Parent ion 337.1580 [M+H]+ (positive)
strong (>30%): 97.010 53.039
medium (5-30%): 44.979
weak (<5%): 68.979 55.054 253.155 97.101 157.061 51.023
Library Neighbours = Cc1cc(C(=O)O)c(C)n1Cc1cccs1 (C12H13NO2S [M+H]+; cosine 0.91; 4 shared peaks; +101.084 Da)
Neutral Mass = 336.1508
Formula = C17H24N2O3S
Precursor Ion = C17H25N2O3S+
Smiles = C1OCC(=O)N(Cc2cccs2)C1C(=O)NC1CCCCC1C
Instrument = Orbitrap ID-X, MSn scans merged into one pseudo-MS2
Collision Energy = NCE 15/20/40/60 merged
